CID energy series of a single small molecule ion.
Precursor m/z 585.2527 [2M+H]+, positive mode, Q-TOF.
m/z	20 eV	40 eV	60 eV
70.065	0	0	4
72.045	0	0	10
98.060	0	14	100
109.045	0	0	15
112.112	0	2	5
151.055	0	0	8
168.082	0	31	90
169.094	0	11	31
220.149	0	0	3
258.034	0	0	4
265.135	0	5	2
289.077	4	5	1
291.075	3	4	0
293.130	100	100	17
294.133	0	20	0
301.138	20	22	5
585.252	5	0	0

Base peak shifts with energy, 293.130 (C15H18FN2O3+) first, then 98.060 (C5H8NO+) at the top of the ramp.
formula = C15H17FN2O3
name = (6R)-6-(6-fluoro-2,3,4,5-tetrahydro-1,4-benzoxazepine-4-carbonyl)piperidin-2-one
smiles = O=C1CCCC(C(=O)N2CCOc3cccc(F)c3C2)N1
